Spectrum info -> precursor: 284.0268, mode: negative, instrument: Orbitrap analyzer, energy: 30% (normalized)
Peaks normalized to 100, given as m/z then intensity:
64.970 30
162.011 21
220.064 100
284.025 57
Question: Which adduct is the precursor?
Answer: [M-H]-
Question: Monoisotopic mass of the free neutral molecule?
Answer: 285.0339
Question: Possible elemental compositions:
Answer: C5H11ClF3N3O5 (+0.5 ppm), C11H12ClN3O2S (+0.7 ppm), C11H9ClF5N (-1.0 ppm), C10H14Cl2FNO3 (+2.1 ppm); 21 CHNOPSFCl formulas within 5 ppm
Question: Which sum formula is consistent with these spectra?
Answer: C11H12ClN3O2S
Question: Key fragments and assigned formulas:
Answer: 64.970 HO2S-
Question: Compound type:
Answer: Organoheterocyclic compounds / Isoquinolines and derivatives
Question: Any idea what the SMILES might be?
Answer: NCCNS(=O)(=O)c1ccc(Cl)c2ccncc12
